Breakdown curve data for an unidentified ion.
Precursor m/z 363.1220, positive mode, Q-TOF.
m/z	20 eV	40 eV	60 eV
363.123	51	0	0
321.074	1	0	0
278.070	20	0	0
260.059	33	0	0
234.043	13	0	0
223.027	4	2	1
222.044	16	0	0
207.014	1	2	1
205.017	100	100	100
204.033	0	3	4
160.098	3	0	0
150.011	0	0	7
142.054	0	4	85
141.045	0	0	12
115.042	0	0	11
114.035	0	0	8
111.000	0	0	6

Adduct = [M+H]+
Fragments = 278.070 C13H13ClN3O2+; 260.059 C13H11ClN3O+; 234.043 C11H9ClN3O+; 222.044 C10H9ClN3O+; 205.017 C10H6ClN2O+; 141.045 C9H5N2+
Formula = C17H19ClN4O3
Smiles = CC(C)NC(=O)OC1CN(C(=O)c2ccn(-c3ccccc3Cl)n2)C1
